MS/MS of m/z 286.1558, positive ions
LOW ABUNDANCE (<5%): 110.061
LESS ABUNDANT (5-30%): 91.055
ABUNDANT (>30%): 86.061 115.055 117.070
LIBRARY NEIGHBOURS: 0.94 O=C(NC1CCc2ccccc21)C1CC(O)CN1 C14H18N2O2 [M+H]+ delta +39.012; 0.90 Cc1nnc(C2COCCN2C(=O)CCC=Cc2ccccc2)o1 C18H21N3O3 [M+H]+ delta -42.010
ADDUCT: [M+H]+
CANDIDATE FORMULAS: C7H21FN7O2P (+2.4 ppm), C16H19N3O2 (+2.8 ppm), C13H23N3O2S (-9.0 ppm); 21 CHNOPSFCl formulas within 10 ppm
FORMULA: C16H19N3O2
FRAGMENTS: 117.070 C9H9+; 115.055 C9H7+; 91.055 C7H7+; 86.061 C4H8NO+
RDBE: 9
GROUPS: urea; benzene ring
SMILES: C(C)c1onc(C)c1NC(=O)NC1Cc2ccccc2C1
INSTRUMENT: Bruker timsTOF Pro 2
COLLISION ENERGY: 40 eV
CCS: 167.4
